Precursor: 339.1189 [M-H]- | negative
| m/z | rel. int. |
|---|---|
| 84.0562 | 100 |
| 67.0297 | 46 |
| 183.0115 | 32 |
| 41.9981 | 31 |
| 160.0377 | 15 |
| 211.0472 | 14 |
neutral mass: 340.1259
candidate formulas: C14H15F3N6O (+0.7 ppm), C15H26ClFO3S (-4.0 ppm), C12H20F3N4O2P (-4.2 ppm); 33 CHNOPSFCl formulas within 5 ppm
formula: C14H15F3N6O
diagnostic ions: 41.9981 = cyanate
rdbe: 9
smiles: NCCNc1ncc(C(N)=O)c(Nc2cccc(C(F)(F)F)c2)n1
name: Syk Inhibitor II
instrument: Orbitrap ID-X
collision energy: NCE 60
